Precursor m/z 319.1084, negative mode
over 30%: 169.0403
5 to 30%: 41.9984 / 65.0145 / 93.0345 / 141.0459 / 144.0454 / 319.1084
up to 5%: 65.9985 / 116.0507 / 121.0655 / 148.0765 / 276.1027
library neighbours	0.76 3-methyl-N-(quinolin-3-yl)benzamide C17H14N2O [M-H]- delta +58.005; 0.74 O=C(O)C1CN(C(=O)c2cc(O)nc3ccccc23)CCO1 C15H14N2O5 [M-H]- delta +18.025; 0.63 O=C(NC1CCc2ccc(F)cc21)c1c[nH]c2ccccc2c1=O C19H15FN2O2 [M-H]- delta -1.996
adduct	[M-H]-
formula	C19H16N2O3
fragments	169.0403 C10H5N2O-; 144.0454 C9H6NO-; 141.0459 C9H5N2-; 93.0345 C6H5O-; 41.9984 CNO-
groups	amide; benzene ring; pyridine
smiles	CC1Oc2ccccc2C1NC(=O)c1c[nH]c(=O)c2ccccc12
instrument	Orbitrap ID-X, MSn scans merged into one pseudo-MS2
collision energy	NCE 20/30/40/60 merged
